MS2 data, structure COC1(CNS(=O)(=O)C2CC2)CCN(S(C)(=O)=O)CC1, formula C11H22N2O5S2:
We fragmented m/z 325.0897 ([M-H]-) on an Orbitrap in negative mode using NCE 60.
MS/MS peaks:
+++ [> 30 %] at m/z 63.9622 [O2S-]	78.9858 [CH3O2S-]	93.9967 [CH4NO2S-]	105.0015 [C3H5O2S-]	120.0125 [C3H6NO2S-]	215.0863 [C9H15N2O2S-].
++ [5–30 %] at m/z 79.9810 [H2NO2S-]	247.1126 [C10H19N2O3S-].
